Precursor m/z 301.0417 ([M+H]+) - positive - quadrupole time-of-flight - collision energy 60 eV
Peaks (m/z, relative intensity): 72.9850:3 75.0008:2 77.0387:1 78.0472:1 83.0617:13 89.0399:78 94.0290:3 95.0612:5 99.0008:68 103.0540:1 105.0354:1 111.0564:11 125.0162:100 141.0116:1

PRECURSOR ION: C12H14ClN2O3S+
FORMULA: C12H13ClN2O3S
SMILES: Cc1cccc(Cl)c1S(=O)(=O)NCCc1cnoc1
